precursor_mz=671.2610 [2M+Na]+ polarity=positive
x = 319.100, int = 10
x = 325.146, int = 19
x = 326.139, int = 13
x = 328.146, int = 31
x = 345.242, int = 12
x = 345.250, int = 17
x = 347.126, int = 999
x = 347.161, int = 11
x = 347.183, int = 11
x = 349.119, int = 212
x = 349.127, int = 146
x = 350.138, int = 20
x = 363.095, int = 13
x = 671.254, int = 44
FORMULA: C15H21ClN4O2
INSTRUMENT: Bruker timsTOF Pro 2
COLLISION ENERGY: 20/40/60 eV combined
CCS: 254.6
